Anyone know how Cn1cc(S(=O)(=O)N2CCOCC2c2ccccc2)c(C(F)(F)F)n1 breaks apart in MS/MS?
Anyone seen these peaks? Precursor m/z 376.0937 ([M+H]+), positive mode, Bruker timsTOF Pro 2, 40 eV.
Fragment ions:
(256.0364, 3);(236.0298, 3);(216.0244, 13);(212.9943, 100);(190.0090, 9);(170.0041, 5);(146.0282, 6);(132.0803, 3)
Ion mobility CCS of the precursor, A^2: 164.4
